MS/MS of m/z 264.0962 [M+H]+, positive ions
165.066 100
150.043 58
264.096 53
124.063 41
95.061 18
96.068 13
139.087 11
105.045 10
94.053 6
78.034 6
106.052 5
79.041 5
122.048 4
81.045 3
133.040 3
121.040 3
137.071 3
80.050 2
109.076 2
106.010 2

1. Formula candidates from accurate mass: C11H16F2NO2P (+1.0 ppm), C10H12F3N3O2 (+2.9 ppm), C7H14ClN7O2 (-3.1 ppm); 17 CHNOPSFCl formulas within 10 ppm
2. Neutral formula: C10H12F3N3O2
3. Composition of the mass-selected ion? C10H13F3N3O2+
4. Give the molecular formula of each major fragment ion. 165.066 C8H9N2O2+, 150.043 C7H6N2O2+, 124.063 C6H8N2O+
5. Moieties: methoxy; urea; pyridine; trifluoromethyl
6. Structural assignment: COc1ncc(C)cc1NC(=O)NCC(F)(F)F
7. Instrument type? Bruker timsTOF Pro 2
8. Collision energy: stepped 20/40/60 eV
9. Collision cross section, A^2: 158.6
